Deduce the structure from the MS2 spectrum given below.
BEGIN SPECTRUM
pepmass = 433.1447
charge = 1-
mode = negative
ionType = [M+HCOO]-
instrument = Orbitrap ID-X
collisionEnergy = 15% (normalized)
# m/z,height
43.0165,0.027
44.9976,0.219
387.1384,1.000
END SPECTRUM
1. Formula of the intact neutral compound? C20H24N2O4S
2. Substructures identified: amide, methoxy, aniline nitrogen, sulfonamide, benzene ring
3. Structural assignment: COc1ccc(CCC(=O)Nc2ccc(N3CCCCS3(=O)=O)cc2)cc1
